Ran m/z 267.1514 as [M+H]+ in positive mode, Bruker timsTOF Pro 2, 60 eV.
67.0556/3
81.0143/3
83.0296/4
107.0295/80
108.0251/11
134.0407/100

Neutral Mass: 266.1431
Formula: C14H19FN2O2
Precursor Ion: C14H20FN2O2+
Smiles: c1(F)ccc(C#N)cc1CNC(C)(CCO)COC
